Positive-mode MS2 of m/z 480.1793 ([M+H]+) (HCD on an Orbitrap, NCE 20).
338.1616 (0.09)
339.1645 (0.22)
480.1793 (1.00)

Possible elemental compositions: C16H27F5N5O4P (-0.1 ppm), C25H26ClN5O3 (-0.8 ppm), C20H35Cl2N5S2 (+1.9 ppm), C19H26F4N5O3P (+2.3 ppm), C13H28F6N5O5P (-2.5 ppm); 132 CHNOPSFCl formulas within 5 ppm. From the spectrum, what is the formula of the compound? C25H26ClN5O3. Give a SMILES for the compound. Cc1cc(N2CCOCC2)cc2[nH]c(-c3c(NCC(O)c4cccc(Cl)c4)cc[nH]c3=O)nc12.
